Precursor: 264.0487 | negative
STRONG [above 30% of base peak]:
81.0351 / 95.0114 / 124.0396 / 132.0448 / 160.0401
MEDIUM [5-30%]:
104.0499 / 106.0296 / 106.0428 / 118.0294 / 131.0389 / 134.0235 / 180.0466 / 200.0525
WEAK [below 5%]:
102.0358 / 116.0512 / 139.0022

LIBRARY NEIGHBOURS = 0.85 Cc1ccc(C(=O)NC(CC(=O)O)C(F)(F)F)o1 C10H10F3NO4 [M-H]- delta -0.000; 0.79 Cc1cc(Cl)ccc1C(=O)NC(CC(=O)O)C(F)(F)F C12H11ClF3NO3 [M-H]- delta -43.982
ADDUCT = [M-H]-
NEUTRAL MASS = 265.0562
FORMULA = C10H10F3NO4
FRAGMENTS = 160.0401 C9H6NO2-; 132.0448 C8H6NO-; 124.0396 C6H6NO2-; 95.0114 C3H2F3-; 81.0351 C5H5O-
SMILES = Cc1ccoc1C(=O)NC(CC(=O)O)C(F)(F)F
NAME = 4,4,4-trifluoro-3-[(3-methylfuran-2-yl)formamido]butanoic acid
INSTRUMENT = Bruker timsTOF Pro 2
COLLISION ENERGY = 40 eV
CCS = 152.6
